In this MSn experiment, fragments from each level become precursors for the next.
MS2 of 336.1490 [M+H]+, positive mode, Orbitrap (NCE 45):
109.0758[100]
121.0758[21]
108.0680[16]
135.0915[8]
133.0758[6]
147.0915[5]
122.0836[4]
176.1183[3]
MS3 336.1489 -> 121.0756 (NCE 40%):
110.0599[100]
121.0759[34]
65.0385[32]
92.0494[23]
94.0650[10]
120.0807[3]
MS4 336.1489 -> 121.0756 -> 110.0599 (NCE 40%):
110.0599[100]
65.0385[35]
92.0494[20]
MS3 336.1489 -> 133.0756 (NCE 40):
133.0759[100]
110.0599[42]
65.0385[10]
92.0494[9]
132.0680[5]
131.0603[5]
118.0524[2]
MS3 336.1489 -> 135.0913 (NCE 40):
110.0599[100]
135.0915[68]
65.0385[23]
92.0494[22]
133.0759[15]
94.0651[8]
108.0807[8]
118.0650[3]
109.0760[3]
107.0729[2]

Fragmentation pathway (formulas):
C15H22N5O2S+ -(C8H13N3O2S)-> C7H9N2+
C15H22N5O2S+ -(C7H13N3O2S)-> C8H9N2+
C15H22N5O2S+ -(C7H11N3O2S)-> C8H11N2+
FORMULA: C15H21N5O2S
SMILES: Cc1cnn(C)c1S(=O)(=O)N1CCN(c2cc(C)ccn2)CC1
